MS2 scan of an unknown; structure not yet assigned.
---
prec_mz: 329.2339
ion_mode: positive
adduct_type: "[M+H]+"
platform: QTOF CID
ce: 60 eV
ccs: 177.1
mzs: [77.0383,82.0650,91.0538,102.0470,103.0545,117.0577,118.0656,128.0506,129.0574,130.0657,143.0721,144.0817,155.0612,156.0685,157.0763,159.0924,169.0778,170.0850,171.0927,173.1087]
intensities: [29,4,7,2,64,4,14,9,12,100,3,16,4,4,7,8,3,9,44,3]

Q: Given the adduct [M+H]+, what is the neutral mass? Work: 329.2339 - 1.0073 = 328.2266 Da.
Note: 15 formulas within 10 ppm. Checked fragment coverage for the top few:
C19H28N4O +1.0 ppm, 99%
C9H26F2N10O +2.2 ppm, 23%
C16H29FN4O2 -2.5 ppm, 21%
C17H33N2O2P -4.1 ppm, 18%
C12H25FN10 +5.6 ppm, 43%
The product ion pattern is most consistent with C19H28N4O (mass error +1.0 ppm, RDBE 8).
Observed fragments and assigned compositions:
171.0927 C11H11N2+, loss of C8H18N2O
170.0850 C11H10N2+, loss of C8H19N2O
159.0924 C10H11N2+, loss of C9H18N2O
157.0763 C10H9N2+, loss of C9H20N2O
128.0506 C9H6N+, loss of C10H23N3O
91.0538 C7H7+, loss of C12H22N4O
77.0383 C6H5+, loss of C13H24N4O; phenyl
Portions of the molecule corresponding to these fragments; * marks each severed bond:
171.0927 *Cc1cnc(C)n1-c1ccccc1
170.0850 *Cc1cnc(C)n1-c1ccccc1
159.0924 *c1cnc(C)n1-c1ccccc1
157.0763 *c1cnc(C)n1-c1ccccc1
Correct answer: n1(-c2ccccc2)c(CNCCN2CCC(OC)CC2)cnc1C with formula C19H28N4O
